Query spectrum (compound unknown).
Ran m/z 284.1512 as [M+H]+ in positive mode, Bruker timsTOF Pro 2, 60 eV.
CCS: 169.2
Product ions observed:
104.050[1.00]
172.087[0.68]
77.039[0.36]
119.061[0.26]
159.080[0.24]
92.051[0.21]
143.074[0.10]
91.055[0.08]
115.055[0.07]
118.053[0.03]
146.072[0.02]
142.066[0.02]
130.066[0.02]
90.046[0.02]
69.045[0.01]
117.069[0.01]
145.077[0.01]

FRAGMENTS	172.087 C10H10N3+; 119.061 C7H7N2+; 77.039 C6H5+
DIAGNOSTIC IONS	77.039 = phenyl
FORMULA	C15H17N5O
GROUPS	amide; nitrile; benzene ring
SMILES	CC(C)(C#N)C(=O)NCCc1nc(-c2ccccc2)n[nH]1
